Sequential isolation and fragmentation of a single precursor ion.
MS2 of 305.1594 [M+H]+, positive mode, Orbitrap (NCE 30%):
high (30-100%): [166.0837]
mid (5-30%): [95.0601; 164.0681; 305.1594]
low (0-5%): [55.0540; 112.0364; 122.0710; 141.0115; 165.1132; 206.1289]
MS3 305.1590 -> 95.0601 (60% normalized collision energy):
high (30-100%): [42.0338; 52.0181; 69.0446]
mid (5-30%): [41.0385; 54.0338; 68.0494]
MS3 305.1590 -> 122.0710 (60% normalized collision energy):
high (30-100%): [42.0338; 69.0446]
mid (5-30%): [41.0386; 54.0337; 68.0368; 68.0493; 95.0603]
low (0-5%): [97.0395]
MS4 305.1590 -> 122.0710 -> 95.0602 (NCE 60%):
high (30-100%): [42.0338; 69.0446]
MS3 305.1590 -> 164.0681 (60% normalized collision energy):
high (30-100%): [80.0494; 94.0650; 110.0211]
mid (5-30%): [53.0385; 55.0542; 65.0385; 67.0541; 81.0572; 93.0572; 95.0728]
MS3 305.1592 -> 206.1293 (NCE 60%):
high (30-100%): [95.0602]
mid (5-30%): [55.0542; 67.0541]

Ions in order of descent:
C13H20F3N4O+ -(C8H13F3N2O)-> C5H7N2+
C13H20F3N4O+ -(C7H12F3NO)-> C6H8N3+ -(CHN)-> C5H7N2+
C13H20F3N4O+ -(C6H11N3O)-> C7H9F3N+
C13H20F3N4O+ -(C2H4F3N)-> C11H16N3O+
1. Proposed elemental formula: C13H19F3N4O
2. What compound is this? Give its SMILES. CC(C(=O)NC1CCN(CC(F)(F)F)CC1)n1cccn1
